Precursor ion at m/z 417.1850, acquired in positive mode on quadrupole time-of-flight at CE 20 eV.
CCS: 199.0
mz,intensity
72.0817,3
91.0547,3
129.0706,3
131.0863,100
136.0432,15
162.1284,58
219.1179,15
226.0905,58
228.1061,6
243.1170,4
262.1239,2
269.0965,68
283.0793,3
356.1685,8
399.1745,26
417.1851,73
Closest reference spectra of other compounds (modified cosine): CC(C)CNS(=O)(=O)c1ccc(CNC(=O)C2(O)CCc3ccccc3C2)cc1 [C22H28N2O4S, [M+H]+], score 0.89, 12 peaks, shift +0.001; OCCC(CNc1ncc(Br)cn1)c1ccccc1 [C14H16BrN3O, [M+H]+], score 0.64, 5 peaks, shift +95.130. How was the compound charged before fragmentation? [M+H]+. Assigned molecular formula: C22H28N2O4S. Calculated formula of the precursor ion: C22H29N2O4S+. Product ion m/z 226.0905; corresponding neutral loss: C11H13NO2. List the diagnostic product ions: 91.0547 = benzyl/tropylium. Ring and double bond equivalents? 10. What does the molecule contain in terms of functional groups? amide, alcohol, sulfonamide, benzene ring. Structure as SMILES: CCN(CC)S(=O)(=O)c1ccc(CNC(=O)C2(O)CCc3ccccc3C2)cc1.
